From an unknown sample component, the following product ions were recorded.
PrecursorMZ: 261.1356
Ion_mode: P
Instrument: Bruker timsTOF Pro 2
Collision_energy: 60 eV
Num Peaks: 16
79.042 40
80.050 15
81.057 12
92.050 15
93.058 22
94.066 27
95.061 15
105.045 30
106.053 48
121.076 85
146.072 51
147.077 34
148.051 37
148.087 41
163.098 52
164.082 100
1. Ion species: [M+H]+
2. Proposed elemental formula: C13H16N4O2
3. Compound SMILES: CN(C)c1ccnc(-c2noc(C3CC(O)C3)n2)c1
